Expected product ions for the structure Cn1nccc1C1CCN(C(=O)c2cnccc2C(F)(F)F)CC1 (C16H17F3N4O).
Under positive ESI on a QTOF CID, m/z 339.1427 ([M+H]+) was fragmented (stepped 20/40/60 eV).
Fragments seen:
mz=109.077; y=4
mz=119.011; y=3
mz=126.015; y=6
mz=126.035; y=3
mz=146.021; y=58
mz=174.017; y=81
mz=176.032; y=5
mz=183.037; y=2
mz=339.144; y=100
